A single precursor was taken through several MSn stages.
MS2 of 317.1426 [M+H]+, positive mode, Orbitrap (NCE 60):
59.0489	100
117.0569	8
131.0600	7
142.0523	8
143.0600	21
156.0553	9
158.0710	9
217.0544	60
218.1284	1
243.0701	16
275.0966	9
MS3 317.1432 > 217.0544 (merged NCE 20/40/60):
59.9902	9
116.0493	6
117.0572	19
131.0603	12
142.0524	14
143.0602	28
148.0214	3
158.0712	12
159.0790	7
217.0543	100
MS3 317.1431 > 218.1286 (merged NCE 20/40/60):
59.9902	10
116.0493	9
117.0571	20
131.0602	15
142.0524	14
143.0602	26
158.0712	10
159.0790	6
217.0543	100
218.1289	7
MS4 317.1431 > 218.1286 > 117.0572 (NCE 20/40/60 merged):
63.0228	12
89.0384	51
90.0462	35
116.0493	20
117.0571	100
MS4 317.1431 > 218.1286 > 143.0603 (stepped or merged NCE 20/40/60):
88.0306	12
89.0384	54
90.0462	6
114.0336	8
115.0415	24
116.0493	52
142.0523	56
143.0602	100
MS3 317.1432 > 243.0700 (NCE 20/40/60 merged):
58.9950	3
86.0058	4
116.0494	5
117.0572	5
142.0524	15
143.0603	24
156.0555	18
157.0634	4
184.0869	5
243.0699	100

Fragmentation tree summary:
C16H21N4OS+ -(C6H12O)-> C10H9N4S+
C16H21N4OS+ -(C4H10O)-> C12H11N4S+
What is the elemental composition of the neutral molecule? C16H20N4OS
Compound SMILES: [nH]1cc(-c2nnc(SC(C)C)n2CCOC)c2ccccc12
